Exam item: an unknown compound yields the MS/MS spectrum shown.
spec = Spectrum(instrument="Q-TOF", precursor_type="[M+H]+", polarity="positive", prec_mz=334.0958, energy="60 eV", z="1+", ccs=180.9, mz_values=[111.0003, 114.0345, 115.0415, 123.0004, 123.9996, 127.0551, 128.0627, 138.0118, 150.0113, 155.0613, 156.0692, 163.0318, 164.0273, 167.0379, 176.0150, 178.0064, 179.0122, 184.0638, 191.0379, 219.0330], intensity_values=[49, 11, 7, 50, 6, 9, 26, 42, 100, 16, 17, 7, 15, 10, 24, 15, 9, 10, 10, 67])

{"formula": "C16H16ClN3O3", "smiles": "Cc1nn(-c2ccc(Cl)cc2)cc1C(=O)N1CCCC1C(=O)O", "name": "(2R)-1-[1-(4-chlorophenyl)-3-methyl-1H-pyrazole-4-carbonyl]pyrrolidine-2-carboxylic acid"}
